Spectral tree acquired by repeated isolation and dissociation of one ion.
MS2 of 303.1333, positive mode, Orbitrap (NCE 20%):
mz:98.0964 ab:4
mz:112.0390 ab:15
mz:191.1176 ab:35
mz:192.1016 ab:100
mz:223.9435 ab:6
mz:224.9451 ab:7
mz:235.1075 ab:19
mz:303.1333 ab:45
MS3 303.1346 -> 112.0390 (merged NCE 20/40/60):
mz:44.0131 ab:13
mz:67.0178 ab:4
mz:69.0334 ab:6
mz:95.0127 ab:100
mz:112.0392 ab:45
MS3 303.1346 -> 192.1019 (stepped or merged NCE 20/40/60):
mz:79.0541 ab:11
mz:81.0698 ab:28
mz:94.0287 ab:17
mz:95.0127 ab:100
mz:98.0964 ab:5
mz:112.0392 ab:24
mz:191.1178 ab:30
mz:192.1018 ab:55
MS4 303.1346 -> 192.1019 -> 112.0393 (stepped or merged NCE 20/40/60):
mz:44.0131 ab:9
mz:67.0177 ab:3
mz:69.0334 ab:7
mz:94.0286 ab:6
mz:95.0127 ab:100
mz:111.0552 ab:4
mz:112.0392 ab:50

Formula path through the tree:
C16H19N2O4+ -(C11H13NO2)-> C5H6NO2+
C16H19N2O4+ -(C5H5NO2)-> C11H14NO2+ -(C6H8)-> C5H6NO2+
ADDUCT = [M+H]+
FORMULA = C16H18N2O4
SMILES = O=C(NC1CCCCC1NC(=O)c1ccco1)c1ccco1
